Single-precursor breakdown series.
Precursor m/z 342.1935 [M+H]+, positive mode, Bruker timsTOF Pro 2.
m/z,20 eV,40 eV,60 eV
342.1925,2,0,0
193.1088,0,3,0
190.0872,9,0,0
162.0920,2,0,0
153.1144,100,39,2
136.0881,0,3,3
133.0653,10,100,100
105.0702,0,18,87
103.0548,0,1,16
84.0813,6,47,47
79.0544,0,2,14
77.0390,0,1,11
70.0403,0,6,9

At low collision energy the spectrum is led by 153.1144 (C7H13N4+); at high energy, 133.0653 (C9H9O+) takes over.
1. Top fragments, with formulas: 153.1144 C7H13N4+; 133.0653 C9H9O+; 105.0702 C8H9+; 103.0548 C8H7+; 84.0813 C5H10N+; 77.0390 C6H5+
2. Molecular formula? C18H23N5O2
3. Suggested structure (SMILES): Cc1ccc(C(=O)NCC(=O)N2CCCCC2c2nc[nH]n2)cc1C
